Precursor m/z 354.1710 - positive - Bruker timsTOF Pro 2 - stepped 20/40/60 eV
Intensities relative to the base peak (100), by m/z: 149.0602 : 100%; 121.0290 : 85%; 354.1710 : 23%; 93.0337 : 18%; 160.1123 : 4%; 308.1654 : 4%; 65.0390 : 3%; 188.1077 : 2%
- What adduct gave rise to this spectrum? [M+H]+
- Neutral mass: 353.1627
- Assigned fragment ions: 308.1654 C20H22NO2+; 160.1123 C11H14N+; 149.0602 C9H9O2+; 121.0290 C7H5O2+; 93.0337 C6H5O+
- Any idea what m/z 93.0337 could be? C6H5O+
- What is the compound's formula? C21H23NO4
- Double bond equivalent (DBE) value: 11
- SMILES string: CCOc1ccc(C(=O)N2CCC(C(=O)O)(c3ccccc3)CC2)cc1
